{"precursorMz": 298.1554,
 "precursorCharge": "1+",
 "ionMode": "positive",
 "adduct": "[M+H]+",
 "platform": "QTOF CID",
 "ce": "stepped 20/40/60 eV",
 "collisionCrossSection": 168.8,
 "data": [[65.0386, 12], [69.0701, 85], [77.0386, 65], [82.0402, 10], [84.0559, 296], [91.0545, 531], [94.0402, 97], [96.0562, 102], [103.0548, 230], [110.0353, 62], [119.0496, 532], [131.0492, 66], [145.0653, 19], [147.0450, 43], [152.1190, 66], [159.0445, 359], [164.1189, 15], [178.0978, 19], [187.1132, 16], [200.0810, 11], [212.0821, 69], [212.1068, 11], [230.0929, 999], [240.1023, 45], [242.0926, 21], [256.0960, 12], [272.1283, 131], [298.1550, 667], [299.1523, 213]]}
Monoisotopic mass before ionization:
297.1477
Formulas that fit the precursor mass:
C8H21FN7O2P (+1.0 ppm), C17H19N3O2 (+1.3 ppm), C14H23ClF3N (+3.4 ppm), C13H25ClFNO3 (-8.7 ppm), C15H18F3N3 (+9.6 ppm); 22 CHNOPSFCl formulas within 10 ppm
Composition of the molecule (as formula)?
C17H19N3O2
Do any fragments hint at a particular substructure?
91.0545 = benzyl/tropylium, 77.0386 = phenyl
Connectivity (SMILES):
C1Oc2ccccc2C1C(=O)Nc1ccnn1C(C)C1CC1
